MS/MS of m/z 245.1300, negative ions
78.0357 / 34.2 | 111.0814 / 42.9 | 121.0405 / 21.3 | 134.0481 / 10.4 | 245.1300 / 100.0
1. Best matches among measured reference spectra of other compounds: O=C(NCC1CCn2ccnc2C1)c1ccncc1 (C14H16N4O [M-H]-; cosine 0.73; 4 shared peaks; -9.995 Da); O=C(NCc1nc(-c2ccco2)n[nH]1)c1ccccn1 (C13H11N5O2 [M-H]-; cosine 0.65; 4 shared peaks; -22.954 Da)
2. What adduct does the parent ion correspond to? [M-H]-
3. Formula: C14H18N2O2
4. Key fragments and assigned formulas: 134.0481 C7H6N2O-, 121.0405 C6H5N2O-, 111.0814 C7H11O-, 78.0357 C5H4N-
5. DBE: 7
6. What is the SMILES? C=C(C)C1OCCC1CNC(=O)c1ccncc1
7. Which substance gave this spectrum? N-{[2-(prop-1-en-2-yl)oxolan-3-yl]methyl}pyridine-4-carboxamide
8. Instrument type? Bruker timsTOF Pro 2
9. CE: 20/40/60 eV combined
10. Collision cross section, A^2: 159.6
